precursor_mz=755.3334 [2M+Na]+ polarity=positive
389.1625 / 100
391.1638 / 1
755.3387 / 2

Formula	C17H26N4O3S
Rdbe	7
Instrument	Bruker timsTOF Pro 2
Collision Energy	20 eV
Ccs	273.6
